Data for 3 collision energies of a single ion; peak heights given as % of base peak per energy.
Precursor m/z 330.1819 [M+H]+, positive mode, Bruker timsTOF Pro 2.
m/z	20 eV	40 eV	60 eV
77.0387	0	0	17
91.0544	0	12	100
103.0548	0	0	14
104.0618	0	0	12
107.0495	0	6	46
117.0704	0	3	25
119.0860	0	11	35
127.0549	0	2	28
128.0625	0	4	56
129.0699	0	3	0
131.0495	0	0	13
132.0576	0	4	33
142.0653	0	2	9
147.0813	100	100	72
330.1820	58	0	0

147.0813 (C10H11O+) rules the low-energy spectrum, and 91.0544 (C7H7+) rules the high-energy one.
{"fragments": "147.0813 C10H11O+; 132.0576 C7H6N3+; 131.0495 C9H7O+; 128.0625 C10H8+; 127.0549 C10H7+; 119.0860 C9H11+; 117.0704 C9H9+; 107.0495 C7H7O+", "formula": "C18H23N3O3", "smiles": "c12ccc(CCN3CC(C)OC(c4nnc(C)o4)C3)cc1CCO2", "name": "(2R,6R)-4-[2-(2,3-dihydro-1-benzofuran-5-yl)ethyl]-2-methyl-6-(5-methyl-1,3,4-oxadiazol-2-yl)morpholine"}
